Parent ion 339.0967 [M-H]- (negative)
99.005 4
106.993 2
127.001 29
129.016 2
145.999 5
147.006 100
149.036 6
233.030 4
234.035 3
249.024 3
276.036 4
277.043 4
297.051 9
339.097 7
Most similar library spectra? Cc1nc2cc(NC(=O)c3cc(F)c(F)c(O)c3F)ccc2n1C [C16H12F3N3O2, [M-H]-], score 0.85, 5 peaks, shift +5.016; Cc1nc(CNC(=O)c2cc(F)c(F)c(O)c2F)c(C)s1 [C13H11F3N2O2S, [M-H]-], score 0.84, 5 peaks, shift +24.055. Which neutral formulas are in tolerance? C18H19ClF2O2 (-0.6 ppm), C9H21ClF3N4O2P (-0.9 ppm), C16H15F3N2O3 (+1.5 ppm), C13H16N4O7 (+6.1 ppm), C10H18ClFN6O4 (-6.6 ppm); 88 CHNOPSFCl formulas within 10 ppm. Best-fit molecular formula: C16H15F3N2O3. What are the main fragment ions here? 297.051 C13H8F3N2O3-, 277.043 C13H7F2N2O3-, 276.036 C13H6F2N2O3-, 149.036 C7H5N2O2-, 147.006 C6H2F3O-, 145.999 C6HF3O-, 127.001 C6HF2O-, 99.005 C5HF2-. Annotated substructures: amide, phenol, benzene ring, pyridine, aryl fluoride. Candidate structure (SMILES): CCCOc1cc(CNC(=O)c2cc(F)c(F)c(O)c2F)ccn1. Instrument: Bruker timsTOF Pro 2. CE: 40 eV. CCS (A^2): 185.2.
